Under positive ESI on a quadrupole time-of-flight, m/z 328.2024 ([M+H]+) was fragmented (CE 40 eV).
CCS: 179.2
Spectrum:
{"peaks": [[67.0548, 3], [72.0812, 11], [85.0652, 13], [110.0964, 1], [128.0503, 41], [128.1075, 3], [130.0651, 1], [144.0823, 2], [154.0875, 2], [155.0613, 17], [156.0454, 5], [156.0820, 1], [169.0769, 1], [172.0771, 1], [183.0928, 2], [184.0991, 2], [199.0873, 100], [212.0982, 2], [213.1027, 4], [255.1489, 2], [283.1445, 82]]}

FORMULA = C19H25N3O2
NAME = N-[2-(dimethylamino)ethyl]-N-[(oxolan-2-yl)methyl]isoquinoline-1-carboxamide
SMILES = CN(C)CCN(CC1CCCO1)C(=O)c1nccc2ccccc12
